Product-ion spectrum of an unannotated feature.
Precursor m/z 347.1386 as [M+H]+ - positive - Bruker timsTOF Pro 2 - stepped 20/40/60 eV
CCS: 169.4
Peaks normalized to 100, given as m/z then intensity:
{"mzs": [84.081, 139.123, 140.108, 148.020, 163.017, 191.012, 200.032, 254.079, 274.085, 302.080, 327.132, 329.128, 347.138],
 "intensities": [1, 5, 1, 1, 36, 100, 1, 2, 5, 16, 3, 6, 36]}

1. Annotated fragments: 329.128 C16H17F4N2O+; 302.080 C14H12F4NO2+; 274.085 C13H12F4NO+; 139.123 C8H15N2+
2. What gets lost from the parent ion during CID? H2O (water) to 329.128; C2H7N (dimethylamine or ethylamine) to 302.080
3. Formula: C16H18F4N2O2
4. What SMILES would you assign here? CCNC(=O)C1CCCN(C(=O)c2ccc(F)cc2C(F)(F)F)C1
